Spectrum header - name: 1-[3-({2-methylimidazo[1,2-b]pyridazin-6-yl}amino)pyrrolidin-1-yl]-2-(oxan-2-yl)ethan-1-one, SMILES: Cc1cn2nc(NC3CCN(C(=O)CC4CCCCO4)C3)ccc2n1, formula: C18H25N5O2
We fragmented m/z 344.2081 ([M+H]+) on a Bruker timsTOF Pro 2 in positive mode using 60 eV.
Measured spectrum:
149.0830(1.00) C7H9N4+|134.0723(0.22) C7H8N3+|85.0652(0.20) C5H9O+|175.0985(0.14) C9H11N4+|148.0773(0.13) C9H10NO+|173.0828(0.12) C9H9N4+|132.0566(0.12) C7H6N3+|70.0653(0.11) C4H8N+|122.0718(0.10)|187.0985(0.09) C10H11N4+|218.1404(0.09) C11H16N5+
Collision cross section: 184.8
